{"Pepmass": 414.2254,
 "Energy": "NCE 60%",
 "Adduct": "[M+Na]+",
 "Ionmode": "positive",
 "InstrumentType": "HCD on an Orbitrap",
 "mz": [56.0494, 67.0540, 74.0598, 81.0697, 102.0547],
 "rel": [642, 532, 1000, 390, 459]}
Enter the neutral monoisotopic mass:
391.2359
Formula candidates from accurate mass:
C22H33NO5 (+0.8 ppm), C16H34N5O4P (+3.4 ppm), C17H34ClF4N3 (-4.0 ppm); 17 CHNOPSFCl formulas within 5 ppm
From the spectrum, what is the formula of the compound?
C22H33NO5
Precursor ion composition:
C22H33NNaO5+
Fragmentation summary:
74.0598 C3H8NO+; 67.0540 C5H7+; 56.0494 C3H6N+
Chemical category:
Naphthofurans
Predicted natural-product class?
Terpenoids > Sesquiterpenoids > Drimane sesquiterpenoids
Structural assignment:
CC(=O)NC(C(=O)OC1CCC(C)(C)C2CCC3=C(COC3=O)C12C)C(C)C
Which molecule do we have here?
Purpuride
Where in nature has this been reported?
Penicillium purpurogenum
